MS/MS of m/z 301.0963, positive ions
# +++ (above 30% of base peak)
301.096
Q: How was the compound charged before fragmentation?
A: [M+H]+
Q: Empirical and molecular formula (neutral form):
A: C14H13ClN6
Q: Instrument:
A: Orbitrap ID-X
Q: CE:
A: NCE 20%
